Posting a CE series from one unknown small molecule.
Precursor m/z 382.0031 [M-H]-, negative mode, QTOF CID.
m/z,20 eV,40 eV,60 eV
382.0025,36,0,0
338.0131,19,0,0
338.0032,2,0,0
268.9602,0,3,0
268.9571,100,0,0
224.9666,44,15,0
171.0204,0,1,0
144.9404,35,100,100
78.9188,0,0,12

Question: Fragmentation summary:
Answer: 338.0131 C13H13BrN3O3-, 224.9666 C8H6BrN2O-, 144.9404 C3H2BrN2-, 78.9188 Br-
Question: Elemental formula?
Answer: C14H14BrN3O5
Question: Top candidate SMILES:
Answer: O=C(O)C1COCCN1C(=O)c1ccc(Cn2cc(Br)cn2)o1
